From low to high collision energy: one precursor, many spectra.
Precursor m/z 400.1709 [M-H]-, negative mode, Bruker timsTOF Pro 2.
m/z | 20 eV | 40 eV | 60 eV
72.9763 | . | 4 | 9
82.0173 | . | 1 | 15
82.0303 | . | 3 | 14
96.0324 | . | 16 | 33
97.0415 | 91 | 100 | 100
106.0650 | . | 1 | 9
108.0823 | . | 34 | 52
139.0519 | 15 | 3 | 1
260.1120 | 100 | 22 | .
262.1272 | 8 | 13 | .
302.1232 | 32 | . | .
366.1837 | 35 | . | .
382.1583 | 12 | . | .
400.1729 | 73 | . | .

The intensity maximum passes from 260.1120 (C15H18NOS-) at low energy to 97.0415 (C4H5N2O-) at high energy.
Fragments	382.1583 C21H24N3O2S-, 302.1232 C17H20NO2S-, 262.1272 C15H20NOS-, 260.1120 C15H18NOS-, 139.0519 C6H7N2O2-, 108.0823 C7H10N-, 97.0415 C4H5N2O-, 96.0324 C4H4N2O-
Formula	C21H27N3O3S
Smiles	Cc1cc(NC(=O)CSCC(=O)NC(c2ccccc2)C2CCCCC2)no1
